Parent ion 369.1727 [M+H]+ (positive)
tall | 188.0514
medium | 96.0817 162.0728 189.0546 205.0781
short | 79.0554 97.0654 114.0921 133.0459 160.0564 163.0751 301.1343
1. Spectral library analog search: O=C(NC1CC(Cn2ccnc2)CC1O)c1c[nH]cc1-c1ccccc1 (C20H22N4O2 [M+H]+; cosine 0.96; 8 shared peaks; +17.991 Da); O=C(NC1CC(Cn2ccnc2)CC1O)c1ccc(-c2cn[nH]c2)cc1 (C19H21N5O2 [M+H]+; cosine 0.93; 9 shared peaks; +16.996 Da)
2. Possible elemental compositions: C20H21FN4O2 (+1.5 ppm), C16H29FO6S (-4.0 ppm), C9H23F3N6O6 (+6.3 ppm), C15H19F3N8 (-8.3 ppm), C14H25F5O5 (+8.7 ppm); 72 CHNOPSFCl formulas within 10 ppm
3. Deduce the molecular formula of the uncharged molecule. C20H21FN4O2
4. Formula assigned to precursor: C20H22FN4O2+
5. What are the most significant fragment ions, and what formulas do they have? 205.0781 C11H10FN2O+; 188.0514 C11H7FNO+; 162.0728 C10H9FN+; 160.0564 C10H7FN+; 96.0817 C6H10N+
6. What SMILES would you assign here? O=C(NC1CC(Cn2ccnc2)CC1O)c1c[nH]cc1-c1ccc(F)cc1
7. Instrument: Bruker timsTOF Pro 2
8. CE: 40 eV
9. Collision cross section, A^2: 190.7
